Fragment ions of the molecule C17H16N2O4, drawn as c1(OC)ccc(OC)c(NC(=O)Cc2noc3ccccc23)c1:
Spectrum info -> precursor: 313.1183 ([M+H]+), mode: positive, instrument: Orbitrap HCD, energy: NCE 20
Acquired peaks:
MAJOR (above 30% of base peak): 295.108, 154.086 | MODERATE (5-30%): 313.118, 180.066, 160.039, 150.055 | MINOR (below 5%): 139.063
